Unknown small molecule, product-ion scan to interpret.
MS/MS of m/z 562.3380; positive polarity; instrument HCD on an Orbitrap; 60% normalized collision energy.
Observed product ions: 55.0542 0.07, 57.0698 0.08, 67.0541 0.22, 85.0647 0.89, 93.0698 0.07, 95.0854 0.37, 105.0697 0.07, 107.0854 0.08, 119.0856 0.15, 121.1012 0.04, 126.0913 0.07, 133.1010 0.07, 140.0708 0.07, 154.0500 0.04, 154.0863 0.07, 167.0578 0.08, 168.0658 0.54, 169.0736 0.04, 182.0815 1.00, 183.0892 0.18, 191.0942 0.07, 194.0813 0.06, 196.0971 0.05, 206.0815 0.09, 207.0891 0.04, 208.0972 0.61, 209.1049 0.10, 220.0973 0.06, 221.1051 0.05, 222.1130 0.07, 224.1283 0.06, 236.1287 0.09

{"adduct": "[M+H]+", "formula": "C31H47NO8", "smiles": "CC1OC(Oc2c(C)c(CC=C(C)CC=CC(C)=CC(C)C(O)C(C)=CC)nc(OC)c2OC)C(O)C(O)C1O", "name": "3'-Deoxytalopiericidin A1"}
